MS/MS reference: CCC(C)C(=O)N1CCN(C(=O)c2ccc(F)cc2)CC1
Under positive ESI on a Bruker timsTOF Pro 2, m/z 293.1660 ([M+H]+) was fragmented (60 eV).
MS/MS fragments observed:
74.0147[6] = C6H2+
75.0226[16] = C6H3+
95.0291[100] = C6H4F+
123.0240[60] = C7H4FO+
CCS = 171.9
